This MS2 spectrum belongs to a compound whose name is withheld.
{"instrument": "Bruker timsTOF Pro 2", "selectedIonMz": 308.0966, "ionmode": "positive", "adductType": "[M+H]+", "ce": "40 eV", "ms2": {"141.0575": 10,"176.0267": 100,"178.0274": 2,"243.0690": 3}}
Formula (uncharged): C15H15ClFN3O. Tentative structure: NC(=O)C1CC(F)CN1Cc1cc(Cl)cc2cccnc12.
